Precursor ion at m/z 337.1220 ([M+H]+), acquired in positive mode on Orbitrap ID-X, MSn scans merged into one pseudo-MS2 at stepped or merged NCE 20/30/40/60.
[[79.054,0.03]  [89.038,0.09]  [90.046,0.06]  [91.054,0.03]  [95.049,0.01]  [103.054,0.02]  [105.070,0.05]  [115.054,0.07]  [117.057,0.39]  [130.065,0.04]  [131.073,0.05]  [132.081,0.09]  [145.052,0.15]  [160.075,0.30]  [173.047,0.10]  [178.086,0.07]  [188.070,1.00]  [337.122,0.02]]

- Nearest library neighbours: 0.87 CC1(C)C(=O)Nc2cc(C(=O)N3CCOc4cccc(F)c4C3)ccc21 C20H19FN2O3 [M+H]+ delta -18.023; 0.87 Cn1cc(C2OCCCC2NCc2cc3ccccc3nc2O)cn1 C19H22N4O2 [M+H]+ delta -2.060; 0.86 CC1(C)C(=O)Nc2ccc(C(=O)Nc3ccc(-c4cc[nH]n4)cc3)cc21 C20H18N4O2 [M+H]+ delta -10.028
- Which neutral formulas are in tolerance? C16H20N2O4S (+1.0 ppm), C11H23F3N2O2S2 (-1.7 ppm), C14H25O5PS (-3.9 ppm), C10H23Cl2FN4O3 (+4.8 ppm); 41 CHNOPSFCl formulas within 5 ppm
- What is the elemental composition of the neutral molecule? C16H20N2O4S
- What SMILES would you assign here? CC1(C)C(=O)Nc2ccc(C(=O)N3CCC(S(C)(=O)=O)C3)cc21
